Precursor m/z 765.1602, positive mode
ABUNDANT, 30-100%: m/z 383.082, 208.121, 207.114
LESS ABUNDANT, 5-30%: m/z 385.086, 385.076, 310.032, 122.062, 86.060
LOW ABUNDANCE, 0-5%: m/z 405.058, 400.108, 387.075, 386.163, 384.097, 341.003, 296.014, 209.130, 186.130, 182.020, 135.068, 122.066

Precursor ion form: [2M+H]+. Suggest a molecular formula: C17H19ClN2O4S. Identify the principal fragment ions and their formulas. 122.062 C7H8NO+, 86.060 C4H8NO+. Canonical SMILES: CCNC(=O)COc1ccc(N(C)S(=O)(=O)c2ccc(Cl)cc2)cc1. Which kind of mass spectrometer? Bruker timsTOF Pro 2. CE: stepped 20/40/60 eV.
